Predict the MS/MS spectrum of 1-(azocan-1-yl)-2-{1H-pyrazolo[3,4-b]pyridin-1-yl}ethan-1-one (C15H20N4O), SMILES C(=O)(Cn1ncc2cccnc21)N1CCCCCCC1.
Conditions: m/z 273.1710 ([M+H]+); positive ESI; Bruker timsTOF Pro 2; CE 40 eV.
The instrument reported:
78.034;5 "C5H4N+" / 104.050;4 / 105.045;8 / 112.112;2 "C7H14N+" / 114.128;5 "C7H16N+" / 126.128;5 "C8H16N+" / 132.056;100 "C7H6N3+" / 273.172;2 "C15H21N4O+"
CCS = 162.6
